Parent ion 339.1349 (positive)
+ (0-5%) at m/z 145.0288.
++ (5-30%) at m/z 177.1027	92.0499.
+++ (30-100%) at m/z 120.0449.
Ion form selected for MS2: [M+H]+. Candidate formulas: C19H18N2O4 (+2.9 ppm), C7H18F4N8OS (+4.7 ppm), C19H18F4O (-5.2 ppm); 70 CHNOPSFCl formulas within 10 ppm. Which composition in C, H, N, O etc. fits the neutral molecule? C19H18N2O4. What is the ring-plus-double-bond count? 12. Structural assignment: O=C(NCCCO)c1ccc(NC(=O)c2coc3ccccc23)cc1. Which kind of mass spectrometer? Bruker timsTOF Pro 2. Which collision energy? 20/40/60 eV combined. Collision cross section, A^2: 184.6.
